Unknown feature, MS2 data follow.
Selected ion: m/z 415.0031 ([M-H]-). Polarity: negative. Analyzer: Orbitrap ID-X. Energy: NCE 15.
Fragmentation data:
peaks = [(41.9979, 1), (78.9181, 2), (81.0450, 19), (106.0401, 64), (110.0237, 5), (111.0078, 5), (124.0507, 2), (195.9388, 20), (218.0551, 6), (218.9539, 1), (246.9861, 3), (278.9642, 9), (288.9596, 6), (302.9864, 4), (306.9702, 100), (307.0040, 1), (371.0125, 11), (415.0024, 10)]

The [M-H]- assignment implies a neutral mass of 415.0031 + 1.0073 = 416.0104 Da.
Allowing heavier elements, C17H13BrN4O4 fits at -3.9 ppm (RDBE 13).
Taking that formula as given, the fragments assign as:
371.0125 C16H12BrN4O2-, loss of carbon dioxide (CO2)
306.9702 C12H8BrN2O3-, loss of C5H4N2O
111.0078 C5H3O3-, loss of C12H9BrN4O
106.0401 C5H4N3-, loss of C12H8BrNO4
81.0450 C4H5N2-, loss of C13H7BrN2O4
Annotated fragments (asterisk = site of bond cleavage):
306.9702 *NN=Cc1cc(Br)ccc1OC(=O)c1ccco1
111.0078 *OC(=O)c1ccco1
81.0450 *c1cc(C)[nH]n1
Structure: Cc1cc(C(=O)NN=Cc2cc(Br)ccc2OC(=O)c2ccco2)n[nH]1 (C17H13BrN4O4).
